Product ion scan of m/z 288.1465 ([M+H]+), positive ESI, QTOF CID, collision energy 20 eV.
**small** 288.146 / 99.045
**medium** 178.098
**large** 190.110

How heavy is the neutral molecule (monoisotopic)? 287.1382. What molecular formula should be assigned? C14H17N5O2. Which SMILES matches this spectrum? n1(-c2ccc(C)nn2)nc(C)cc1NC(=O)C1CCOC1.
